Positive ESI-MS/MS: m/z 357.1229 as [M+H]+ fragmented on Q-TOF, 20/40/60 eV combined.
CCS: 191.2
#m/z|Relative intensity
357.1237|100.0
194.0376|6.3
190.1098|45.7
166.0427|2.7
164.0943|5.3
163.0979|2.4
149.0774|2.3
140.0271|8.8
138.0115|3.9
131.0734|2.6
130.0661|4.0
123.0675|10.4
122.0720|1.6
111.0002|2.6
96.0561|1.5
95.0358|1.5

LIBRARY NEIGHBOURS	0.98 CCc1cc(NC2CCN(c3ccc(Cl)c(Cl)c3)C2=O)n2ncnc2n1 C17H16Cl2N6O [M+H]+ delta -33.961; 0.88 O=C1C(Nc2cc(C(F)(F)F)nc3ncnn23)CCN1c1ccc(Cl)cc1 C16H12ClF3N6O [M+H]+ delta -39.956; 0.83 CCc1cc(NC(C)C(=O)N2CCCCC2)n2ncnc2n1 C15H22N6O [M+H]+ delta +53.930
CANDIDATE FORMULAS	C17H17ClN6O (+1.1 ppm), C12H22F2N4O2S2 (+1.1 ppm), C15H16N8OS (-3.2 ppm), C16H22FN2O2PS (+9.2 ppm); 103 CHNOPSFCl formulas within 10 ppm
FORMULA	C17H17ClN6O
FRAGMENTS	194.0376 C10H9ClNO+, 140.0271 C7H7ClN+, 138.0115 C7H5ClN+, 130.0661 C9H8N+
GROUPS	lactam, benzene ring, pyrimidine, aryl chloride
SMILES	c1(Cl)cccc(N2CCC(Nc3cc(CC)nc4ncnn34)C2=O)c1
NAME	1-(3-chlorophenyl)-3-({5-ethyl-[1,2,4]triazolo[1,5-a]pyrimidin-7-yl}amino)pyrrolidin-2-one
